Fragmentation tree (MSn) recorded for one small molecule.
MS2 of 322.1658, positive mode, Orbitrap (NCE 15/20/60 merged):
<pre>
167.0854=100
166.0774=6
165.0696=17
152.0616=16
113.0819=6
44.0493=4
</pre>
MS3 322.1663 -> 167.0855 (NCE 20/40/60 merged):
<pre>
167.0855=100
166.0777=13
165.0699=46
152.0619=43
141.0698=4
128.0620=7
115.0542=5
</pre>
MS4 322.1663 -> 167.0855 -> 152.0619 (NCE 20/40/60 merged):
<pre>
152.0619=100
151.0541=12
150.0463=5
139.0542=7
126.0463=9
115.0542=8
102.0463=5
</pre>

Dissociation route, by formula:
C18H20N5O+ -(C5H9N5O)-> C13H11+ -(CH3)-> C12H8+
- Which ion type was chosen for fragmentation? [M+H]+
- Based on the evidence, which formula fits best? C18H19N5O
- Any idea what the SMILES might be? O=C(NCCn1nccn1)NC(c1ccccc1)c1ccccc1
